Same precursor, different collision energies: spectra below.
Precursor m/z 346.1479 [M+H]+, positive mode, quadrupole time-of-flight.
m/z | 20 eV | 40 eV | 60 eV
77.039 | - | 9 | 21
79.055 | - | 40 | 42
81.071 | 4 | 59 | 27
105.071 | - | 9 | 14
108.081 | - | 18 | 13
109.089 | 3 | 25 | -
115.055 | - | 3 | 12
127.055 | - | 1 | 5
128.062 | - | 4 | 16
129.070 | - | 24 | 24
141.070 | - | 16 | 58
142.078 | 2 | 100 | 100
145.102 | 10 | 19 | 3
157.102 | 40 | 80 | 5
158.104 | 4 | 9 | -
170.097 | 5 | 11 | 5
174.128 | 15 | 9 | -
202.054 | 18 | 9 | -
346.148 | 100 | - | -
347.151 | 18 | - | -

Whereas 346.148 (C19H24NO3S+) is the most intense fragment under gentle conditions, 142.078 (C11H10+) prevails under harsh ones.
fragments	202.054 C8H12NO3S+, 174.128 C12H16N+, 170.097 C12H12N+, 157.102 C12H13+, 145.102 C11H13+, 142.078 C11H10+, 141.070 C11H9+, 129.070 C10H9+
formula	C19H23NO3S
smiles	Cc1cccc(C2=CCN(C(=O)C3CC4(C3)CS(=O)(=O)C4)CC2)c1
